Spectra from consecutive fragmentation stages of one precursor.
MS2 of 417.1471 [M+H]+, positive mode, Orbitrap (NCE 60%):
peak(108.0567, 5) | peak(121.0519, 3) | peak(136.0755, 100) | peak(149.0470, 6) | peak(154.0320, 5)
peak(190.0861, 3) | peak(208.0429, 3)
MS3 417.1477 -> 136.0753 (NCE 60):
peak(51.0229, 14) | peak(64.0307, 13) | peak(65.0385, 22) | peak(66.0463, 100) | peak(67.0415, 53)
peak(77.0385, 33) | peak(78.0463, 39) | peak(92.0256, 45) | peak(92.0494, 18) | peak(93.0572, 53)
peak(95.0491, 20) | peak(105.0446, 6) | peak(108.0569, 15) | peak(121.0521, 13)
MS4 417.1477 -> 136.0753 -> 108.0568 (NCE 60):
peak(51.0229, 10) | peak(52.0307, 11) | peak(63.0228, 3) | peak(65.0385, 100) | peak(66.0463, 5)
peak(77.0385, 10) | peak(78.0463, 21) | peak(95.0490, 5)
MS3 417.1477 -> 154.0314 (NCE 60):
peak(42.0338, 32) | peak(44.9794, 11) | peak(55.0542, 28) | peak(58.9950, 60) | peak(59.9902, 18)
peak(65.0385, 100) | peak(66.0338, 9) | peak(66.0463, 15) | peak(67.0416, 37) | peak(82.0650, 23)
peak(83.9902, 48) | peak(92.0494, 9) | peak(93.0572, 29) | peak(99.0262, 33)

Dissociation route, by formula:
C21H25N2O5S+ -(C13H15NO4S)-> C8H10NO+ -(CH2N)-> C7H8O+
C21H25N2O5S+ -(C14H17NO4)-> C7H8NOS+
formula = C21H24N2O5S
smiles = CCOC(=O)c1cc(CC)sc1NC(=O)C1CC(=O)N(c2ccc(OC)cc2)C1
